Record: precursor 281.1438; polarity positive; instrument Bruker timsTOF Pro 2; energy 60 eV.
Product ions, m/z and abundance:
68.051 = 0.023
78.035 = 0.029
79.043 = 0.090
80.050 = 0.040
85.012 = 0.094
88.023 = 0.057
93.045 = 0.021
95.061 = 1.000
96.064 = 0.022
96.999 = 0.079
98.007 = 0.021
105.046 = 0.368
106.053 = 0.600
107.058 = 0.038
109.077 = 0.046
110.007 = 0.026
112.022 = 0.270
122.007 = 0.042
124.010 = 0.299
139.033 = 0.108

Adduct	[M+H]+
Formula	C13H20N4OS
Groups	amide, tertiary amine, thioether, pyrazole
Smiles	Cn1cc(C2CSCCN2CC(=O)NC2CC2)cn1
